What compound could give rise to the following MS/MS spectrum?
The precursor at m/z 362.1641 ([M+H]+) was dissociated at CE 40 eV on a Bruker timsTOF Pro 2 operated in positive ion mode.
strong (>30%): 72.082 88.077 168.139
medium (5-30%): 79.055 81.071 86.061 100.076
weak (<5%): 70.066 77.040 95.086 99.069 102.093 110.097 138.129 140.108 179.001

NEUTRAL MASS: 361.1557
PRECURSOR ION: C19H25ClN3O2+
FRAGMENTS: 168.139 C10H18NO+; 88.077 C4H10NO+; 72.082 C4H10N+
FORMULA: C19H24ClN3O2
GROUPS: amide; tertiary amine; nitrile; benzene ring; aryl chloride
SMILES: N#Cc1ccc(NC(=O)CCN2CCOCC(C3CCC3)C2)cc1Cl
